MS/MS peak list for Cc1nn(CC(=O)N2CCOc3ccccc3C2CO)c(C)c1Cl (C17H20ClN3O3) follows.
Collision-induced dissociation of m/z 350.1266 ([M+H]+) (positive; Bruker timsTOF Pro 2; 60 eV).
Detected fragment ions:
# intense, above 30% of base peak
143.038
# moderate, 5-30%
77.039 80.050 81.058 91.055 102.011 116.027
# faint, below 5%
79.055 107.061 108.068 115.055
